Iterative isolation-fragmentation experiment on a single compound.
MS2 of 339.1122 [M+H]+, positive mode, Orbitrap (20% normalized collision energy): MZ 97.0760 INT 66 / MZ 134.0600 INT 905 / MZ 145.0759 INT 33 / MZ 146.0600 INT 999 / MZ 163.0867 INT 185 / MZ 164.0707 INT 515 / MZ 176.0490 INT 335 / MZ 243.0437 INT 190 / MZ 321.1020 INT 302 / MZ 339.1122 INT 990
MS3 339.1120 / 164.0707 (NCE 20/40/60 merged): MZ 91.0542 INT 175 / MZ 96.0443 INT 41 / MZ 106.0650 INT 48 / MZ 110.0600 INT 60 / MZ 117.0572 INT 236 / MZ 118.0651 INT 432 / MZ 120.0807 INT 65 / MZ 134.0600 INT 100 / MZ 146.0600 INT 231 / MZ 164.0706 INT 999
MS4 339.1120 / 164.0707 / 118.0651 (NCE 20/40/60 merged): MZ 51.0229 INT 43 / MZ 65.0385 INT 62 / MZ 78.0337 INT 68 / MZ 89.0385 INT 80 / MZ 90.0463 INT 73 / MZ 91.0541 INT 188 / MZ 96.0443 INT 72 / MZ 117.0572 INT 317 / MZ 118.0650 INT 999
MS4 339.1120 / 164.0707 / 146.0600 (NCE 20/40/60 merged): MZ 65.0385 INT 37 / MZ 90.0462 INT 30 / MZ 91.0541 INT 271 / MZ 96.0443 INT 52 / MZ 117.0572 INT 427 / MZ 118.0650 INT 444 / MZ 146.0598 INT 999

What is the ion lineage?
C14H19N4O4S+, minus C5H9N3O2S gives C9H10NO2+, minus CH2O2 gives C8H8N+
C14H19N4O4S+, minus C5H9N3O2S gives C9H10NO2+, minus H2O gives C9H8NO+
Question: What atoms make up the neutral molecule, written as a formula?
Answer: C14H18N4O4S
Question: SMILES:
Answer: Cc1cnn(C)c1S(=O)(=O)NCC(Cc1ccccn1)C(=O)O
